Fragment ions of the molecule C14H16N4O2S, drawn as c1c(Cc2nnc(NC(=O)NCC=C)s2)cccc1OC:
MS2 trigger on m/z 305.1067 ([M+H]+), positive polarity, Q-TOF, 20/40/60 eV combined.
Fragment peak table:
Peak m/z;I(rel)
75.001;3
91.055;4
114.012;16
121.065;18
222.071;100
248.050;12
305.108;17
CCS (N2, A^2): 174.6
